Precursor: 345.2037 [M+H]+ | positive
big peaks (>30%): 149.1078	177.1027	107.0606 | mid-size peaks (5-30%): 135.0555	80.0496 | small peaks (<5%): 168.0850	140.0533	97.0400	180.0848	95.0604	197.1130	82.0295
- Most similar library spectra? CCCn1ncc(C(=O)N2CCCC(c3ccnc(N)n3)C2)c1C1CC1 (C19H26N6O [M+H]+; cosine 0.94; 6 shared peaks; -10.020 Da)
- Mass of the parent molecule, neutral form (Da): 344.1961
- Which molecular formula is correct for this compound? C17H24N6O2
- Parent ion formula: C17H25N6O2+
- Exercise: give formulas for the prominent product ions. 177.1027 C10H13N2O+; 149.1078 C9H13N2+; 107.0606 C6H7N2+
- Identify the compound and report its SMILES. CCCn1ncc(C(=O)N2CCCC(c3nc(=O)[nH][nH]3)C2)c1C1CC1
- Which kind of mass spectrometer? Bruker timsTOF Pro 2
- CE: 40 eV
- CCS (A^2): 184.1
